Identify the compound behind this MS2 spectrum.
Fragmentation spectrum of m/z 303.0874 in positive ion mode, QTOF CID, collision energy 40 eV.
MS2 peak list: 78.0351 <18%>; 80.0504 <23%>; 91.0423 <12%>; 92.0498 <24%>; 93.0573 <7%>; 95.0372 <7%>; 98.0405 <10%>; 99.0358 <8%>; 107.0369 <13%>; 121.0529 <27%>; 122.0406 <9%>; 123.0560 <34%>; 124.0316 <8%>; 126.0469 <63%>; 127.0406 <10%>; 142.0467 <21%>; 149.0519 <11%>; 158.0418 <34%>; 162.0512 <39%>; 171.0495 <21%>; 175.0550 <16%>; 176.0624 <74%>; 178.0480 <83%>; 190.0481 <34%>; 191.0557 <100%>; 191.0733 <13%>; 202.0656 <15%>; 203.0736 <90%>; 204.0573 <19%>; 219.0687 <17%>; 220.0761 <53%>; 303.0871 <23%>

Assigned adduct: [M+H]+. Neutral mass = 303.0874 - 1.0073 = 302.0801 Da.
Of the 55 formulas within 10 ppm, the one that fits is C12H10F4N4O (+3.5 ppm, RDBE 8).
Peak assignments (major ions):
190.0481 C8H7F3NO+, loss of C4H4FN3
178.0480 C7H7F3NO+, loss of C5H4FN3
162.0512 C7H7F3N+, loss of C5H4FN3O
158.0418 C7H6F2NO+, loss of C5H5F2N3
142.0467 C7H6F2N+, loss of C5H5F2N3O
123.0560 C6H7N2O+, loss of C6H4F4N2
92.0498 C6H6N+, loss of C6H5F4N3O
Fragment-to-structure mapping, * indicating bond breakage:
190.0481 *Cc1ccnc(OCC(F)(F)F)c1
178.0480 *c1ccnc(OCC(F)(F)F)c1
123.0560 *NCc1ccnc(O*)c1
92.0498 *Cc1ccnc(*)c1
Output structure Fc1cnc(NCc2ccnc(OCC(F)(F)F)c2)nc1, formula C12H10F4N4O.
